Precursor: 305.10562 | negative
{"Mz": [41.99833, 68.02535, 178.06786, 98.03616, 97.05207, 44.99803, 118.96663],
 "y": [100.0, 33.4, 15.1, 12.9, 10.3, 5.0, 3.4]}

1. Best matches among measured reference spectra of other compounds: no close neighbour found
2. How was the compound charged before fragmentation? [M+HCOO]-
3. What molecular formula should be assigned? C13H13FN4O
4. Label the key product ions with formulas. 178.06786 C10H9FNO-; 97.05207 C3H5N4-; 68.02535 C2H2N3-; 41.99833 CNO-
5. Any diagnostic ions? 41.99833 = cyanate
6. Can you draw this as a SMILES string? O=C(NCc1ncn[nH]1)C1CC1c1ccc(F)cc1
7. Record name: (1R,2R)-2-(4-fluorophenyl)-N-[(4H-1,2,4-triazol-3-yl)methyl]cyclopropane-1-carboxamide
8. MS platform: Orbitrap ID-X
9. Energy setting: NCE 60
